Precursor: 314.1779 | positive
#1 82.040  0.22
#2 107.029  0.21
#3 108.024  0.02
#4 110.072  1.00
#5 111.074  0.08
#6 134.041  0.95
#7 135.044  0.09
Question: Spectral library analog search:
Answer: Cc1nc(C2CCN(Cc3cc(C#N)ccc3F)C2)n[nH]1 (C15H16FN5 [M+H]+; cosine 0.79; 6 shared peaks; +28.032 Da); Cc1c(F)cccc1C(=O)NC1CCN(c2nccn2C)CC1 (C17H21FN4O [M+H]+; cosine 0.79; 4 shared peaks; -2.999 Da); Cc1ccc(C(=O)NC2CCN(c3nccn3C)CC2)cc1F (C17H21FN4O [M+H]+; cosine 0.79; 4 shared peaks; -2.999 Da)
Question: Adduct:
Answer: [M+H]+
Question: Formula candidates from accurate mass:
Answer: C17H20FN5 (+1.1 ppm), C13H28FNO4S (-5.4 ppm), C14H24FN5S (-9.6 ppm); 25 CHNOPSFCl formulas within 10 ppm
Question: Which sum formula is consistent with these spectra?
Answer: C17H20FN5
Question: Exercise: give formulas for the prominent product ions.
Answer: 134.041 C8H5FN+, 110.072 C5H8N3+, 82.040 C3H4N3+
Question: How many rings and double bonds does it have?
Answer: 10
Question: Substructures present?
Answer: secondary amine; nitrile; benzene ring; aryl fluoride
Question: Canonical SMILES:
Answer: CC(C)C(NCc1cc(C#N)ccc1F)c1nnc2n1CCC2
Question: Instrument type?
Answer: Bruker timsTOF Pro 2
Question: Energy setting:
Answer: 60 eV
Question: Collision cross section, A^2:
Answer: 168.2
